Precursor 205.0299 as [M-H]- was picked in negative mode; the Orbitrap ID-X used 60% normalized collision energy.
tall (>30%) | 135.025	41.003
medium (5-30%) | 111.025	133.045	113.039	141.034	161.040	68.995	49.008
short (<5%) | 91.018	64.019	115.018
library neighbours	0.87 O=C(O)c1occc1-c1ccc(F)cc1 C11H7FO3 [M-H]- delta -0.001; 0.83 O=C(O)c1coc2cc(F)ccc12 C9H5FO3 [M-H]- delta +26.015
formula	C11H7FO3
smiles	O=C(O)c1cc(F)ccc1-c1ccoc1
